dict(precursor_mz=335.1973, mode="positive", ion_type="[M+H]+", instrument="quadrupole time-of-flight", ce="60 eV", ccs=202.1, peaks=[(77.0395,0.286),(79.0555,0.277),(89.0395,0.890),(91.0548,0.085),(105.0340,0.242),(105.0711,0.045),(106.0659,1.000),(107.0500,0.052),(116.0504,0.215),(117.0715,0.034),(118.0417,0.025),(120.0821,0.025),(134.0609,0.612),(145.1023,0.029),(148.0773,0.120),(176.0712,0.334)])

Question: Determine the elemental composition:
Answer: C18H26N2O4
Question: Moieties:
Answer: amide; methoxy; benzene ring; morpholine
Question: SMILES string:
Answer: COCC1CN(C(=O)c2ccc(CNC(C)=O)cc2)CC(C)(C)O1
